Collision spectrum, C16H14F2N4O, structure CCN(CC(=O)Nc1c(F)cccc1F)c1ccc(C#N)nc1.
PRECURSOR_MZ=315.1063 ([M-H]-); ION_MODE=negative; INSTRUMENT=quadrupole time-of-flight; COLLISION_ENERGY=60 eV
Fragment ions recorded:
tall (>30%): 74.0031, 88.0186, 103.0300, 116.0150, 128.0313, 136.0202, 142.0406, 163.0310
